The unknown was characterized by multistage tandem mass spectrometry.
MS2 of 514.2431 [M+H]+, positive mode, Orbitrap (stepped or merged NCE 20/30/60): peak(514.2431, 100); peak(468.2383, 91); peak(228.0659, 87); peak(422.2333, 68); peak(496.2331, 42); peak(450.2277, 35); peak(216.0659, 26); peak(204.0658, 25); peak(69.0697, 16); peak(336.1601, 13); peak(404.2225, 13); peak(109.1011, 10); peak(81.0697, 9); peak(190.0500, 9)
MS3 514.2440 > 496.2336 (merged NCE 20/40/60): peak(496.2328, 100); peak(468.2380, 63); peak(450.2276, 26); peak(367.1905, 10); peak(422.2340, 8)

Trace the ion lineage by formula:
C28H36NO8+ -(H2O)-> C28H34NO7+
FORMULA	C28H35NO8
SMILES	CC(C)=CCCC1(C)Oc2cc3c(c4c2C2C(O4)C(C)(O)CCC21)CN(C(CCC(=O)O)C(=O)O)C3=O
